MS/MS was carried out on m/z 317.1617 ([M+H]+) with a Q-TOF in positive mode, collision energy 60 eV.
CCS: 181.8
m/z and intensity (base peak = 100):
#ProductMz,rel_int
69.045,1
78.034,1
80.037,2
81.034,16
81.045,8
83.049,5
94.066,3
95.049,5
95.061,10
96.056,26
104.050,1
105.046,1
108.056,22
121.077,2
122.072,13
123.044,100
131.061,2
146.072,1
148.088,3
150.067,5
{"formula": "C16H20N4O3", "smiles": "O=C(NC1CCOCC1Nc1ccncn1)c1cc(C)oc1C", "name": "2,5-dimethyl-N-[(3S,4S)-3-[(pyrimidin-4-yl)amino]oxan-4-yl]furan-3-carboxamide"}
